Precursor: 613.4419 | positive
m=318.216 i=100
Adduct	[2M+Na]+
Neutral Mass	295.2260
Formula	C16H29N3O2
Instrument	Bruker timsTOF Pro 2
Collision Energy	40 eV
Ccs	249.0
